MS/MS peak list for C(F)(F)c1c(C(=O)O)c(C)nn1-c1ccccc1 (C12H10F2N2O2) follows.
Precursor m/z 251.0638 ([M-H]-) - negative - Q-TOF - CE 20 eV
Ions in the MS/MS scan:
**major** 207.0742
**moderate** 146.0410, 187.0676
**minor** 167.0615
